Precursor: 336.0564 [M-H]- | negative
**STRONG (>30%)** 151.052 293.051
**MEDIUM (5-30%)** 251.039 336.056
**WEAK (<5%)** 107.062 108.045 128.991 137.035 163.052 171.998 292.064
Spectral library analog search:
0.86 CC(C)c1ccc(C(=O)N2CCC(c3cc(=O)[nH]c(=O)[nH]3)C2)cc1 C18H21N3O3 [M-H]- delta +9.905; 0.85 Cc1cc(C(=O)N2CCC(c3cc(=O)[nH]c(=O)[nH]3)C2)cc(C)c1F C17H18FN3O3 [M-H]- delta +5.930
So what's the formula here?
C15H13ClFN3O3
Functional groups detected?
amide, benzene ring, pyrrolidine, pyrimidine, aryl fluoride, aryl chloride
Top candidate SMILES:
O=C(c1cc(F)ccc1Cl)N1CCC(c2cc(=O)[nH]c(=O)[nH]2)C1
Instrument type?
Bruker timsTOF Pro 2
Collision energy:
40 eV
CCS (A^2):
175.8
